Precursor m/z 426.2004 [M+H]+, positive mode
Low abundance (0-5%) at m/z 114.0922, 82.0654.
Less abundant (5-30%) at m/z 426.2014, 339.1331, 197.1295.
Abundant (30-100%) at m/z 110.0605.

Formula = C21H26F3N3O3
Precursor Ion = C21H27F3N3O3+
Fragments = 339.1331 C17H18F3N2O2+; 110.0605 C6H8NO+; 82.0654 C5H8N+
Rdbe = 9
Groups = amide; lactam; tertiary amine; benzene ring; morpholine; trifluoromethyl
Smiles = O=C1CC(NC(=O)C2(c3cccc(C(F)(F)F)c3)CC2)CN1CCN1CCOCC1
Instrument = Bruker timsTOF Pro 2
Collision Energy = 40 eV
Ccs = 198.1
